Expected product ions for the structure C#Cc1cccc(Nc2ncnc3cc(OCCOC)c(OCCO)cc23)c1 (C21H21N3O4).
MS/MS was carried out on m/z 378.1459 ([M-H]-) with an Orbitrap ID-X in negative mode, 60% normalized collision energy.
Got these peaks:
strong (>30%): 246.0661 [C15H8N3O-] 274.0612 [C16H8N3O2-]
medium (5-30%): 218.0714 245.0583 258.0661 [C16H8N3O-] 260.0818 [C16H10N3O-] 288.0763 [C17H10N3O2-] 302.0922 [C18H12N3O2-]
